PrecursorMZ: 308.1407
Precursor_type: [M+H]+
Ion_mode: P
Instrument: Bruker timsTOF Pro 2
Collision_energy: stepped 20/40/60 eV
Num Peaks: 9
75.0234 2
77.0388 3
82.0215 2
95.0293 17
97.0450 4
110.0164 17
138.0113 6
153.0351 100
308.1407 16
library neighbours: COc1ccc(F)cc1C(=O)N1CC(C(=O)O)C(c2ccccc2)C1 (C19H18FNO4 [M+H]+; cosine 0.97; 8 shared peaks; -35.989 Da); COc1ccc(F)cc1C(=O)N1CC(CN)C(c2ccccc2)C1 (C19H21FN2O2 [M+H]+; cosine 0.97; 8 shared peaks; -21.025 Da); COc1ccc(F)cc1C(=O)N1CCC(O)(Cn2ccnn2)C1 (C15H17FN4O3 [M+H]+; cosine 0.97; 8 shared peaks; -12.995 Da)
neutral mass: 307.1332
formula: C15H18FN3O3
fragments: 153.0351 C8H6FO2+; 97.0450 C6H6F+; 95.0293 C6H4F+
diagnostic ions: 77.0388 = phenyl
rdbe: 8
smiles: COc1ccc(F)cc1C(=O)N1CCC2C(C1)NC(=O)N2C
name: (3aR,7aS)-5-(5-fluoro-2-methoxybenzoyl)-1-methyl-octahydro-1H-imidazo[4,5-c]pyridin-2-one
